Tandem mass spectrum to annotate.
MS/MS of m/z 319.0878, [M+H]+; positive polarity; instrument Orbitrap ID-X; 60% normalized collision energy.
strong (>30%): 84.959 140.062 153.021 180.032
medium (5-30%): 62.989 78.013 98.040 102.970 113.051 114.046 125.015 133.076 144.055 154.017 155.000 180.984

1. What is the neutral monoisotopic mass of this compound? 318.0796
2. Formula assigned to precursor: C14H13ClFN6+
3. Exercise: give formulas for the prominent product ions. 180.032 C8H7ClN3+
4. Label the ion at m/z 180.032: C8H7ClN3+
5. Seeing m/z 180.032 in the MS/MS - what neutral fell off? C6H6FN3
6. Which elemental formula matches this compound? C14H12ClFN6
7. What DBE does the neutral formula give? 11
8. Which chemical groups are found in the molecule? aniline nitrogen; nitrile; pyridine; piperazine; pyrimidine; aryl fluoride; aryl chloride
9. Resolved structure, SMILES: N#Cc1cnc(N2CCN(c3ncc(F)cn3)CC2)c(Cl)c1
